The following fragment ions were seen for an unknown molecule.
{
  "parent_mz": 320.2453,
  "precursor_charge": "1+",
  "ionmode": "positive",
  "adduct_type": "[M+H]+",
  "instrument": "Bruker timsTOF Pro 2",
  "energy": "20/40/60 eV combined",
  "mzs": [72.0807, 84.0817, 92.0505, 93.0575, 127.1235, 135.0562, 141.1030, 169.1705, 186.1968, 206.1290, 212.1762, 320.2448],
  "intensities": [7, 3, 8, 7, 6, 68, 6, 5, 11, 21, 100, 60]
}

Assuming [M+H]+, what neutral mass results? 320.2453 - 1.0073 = 319.2380 Da.
Considering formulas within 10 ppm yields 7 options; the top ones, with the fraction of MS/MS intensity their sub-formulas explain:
C14H30FN5O2 -1.0 ppm, 90%
C17H29N5O +2.5 ppm, 95%
C15H34N3O2P -2.6 ppm, 62%
C14H33N5OS -8.0 ppm, 56%
C17H29N5O accounts for the largest share of fragment intensity and is selected (+2.5 ppm, RDBE 6).
Observed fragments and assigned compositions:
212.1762 C11H22N3O+, loss of C6H8N2
206.1290 C11H16N3O+, loss of C6H14N2
186.1968 C10H24N3+, loss of C7H6N2O
135.0562 C7H7N2O+, loss of C10H23N3
92.0505 C6H6N+, loss of C11H24N4O
Which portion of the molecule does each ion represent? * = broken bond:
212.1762 *C(=O)NCC(C)CN1CCN(CC)CC1
206.1290 *CC(C)CNC(=O)NCc1cccnc1
186.1968 *NCC(C)CN1CCN(CC)CC1
135.0562 *C(=O)NCc1cccnc1
Taken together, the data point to CCN1CCN(CC(C)CNC(=O)NCc2cccnc2)CC1 (C17H29N5O).
